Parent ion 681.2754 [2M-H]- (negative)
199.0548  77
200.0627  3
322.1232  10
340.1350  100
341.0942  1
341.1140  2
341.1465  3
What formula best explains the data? C15H23N3O4S
Peak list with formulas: 322.1232 C15H20N3O3S-; 199.0548 C8H11N2O2S-
From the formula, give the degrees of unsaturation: 6
Structure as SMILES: O=S(N)(=O)c1cc(C)c(C)c(NC(=O)CN2CCC(O)CC2)c1
Instrument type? Bruker timsTOF Pro 2
CE: 60 eV
Collision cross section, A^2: 245.9
